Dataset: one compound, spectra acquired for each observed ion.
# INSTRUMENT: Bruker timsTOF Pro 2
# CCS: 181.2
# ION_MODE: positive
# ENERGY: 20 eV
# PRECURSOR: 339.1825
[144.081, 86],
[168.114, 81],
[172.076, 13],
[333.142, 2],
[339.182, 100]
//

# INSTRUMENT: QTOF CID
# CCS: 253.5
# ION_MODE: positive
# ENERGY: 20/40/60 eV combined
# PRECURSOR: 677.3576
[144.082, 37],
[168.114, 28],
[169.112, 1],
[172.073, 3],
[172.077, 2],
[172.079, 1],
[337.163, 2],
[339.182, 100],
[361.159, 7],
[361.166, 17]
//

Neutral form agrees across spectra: 338.1752 from 339.1825 as [M+H]+; 338.1752 from 677.3576 as [2M+H]+.
- So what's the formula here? C19H22N4O2
- Fragment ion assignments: from the [M+H]+ precursor, 172.076 C11H10NO+; 168.114 C8H14N3O+; 144.081 C10H10N+
- SMILES: Cc1nc(C2CCCN(C(=O)Cc3cn(C)c4ccccc34)C2)no1
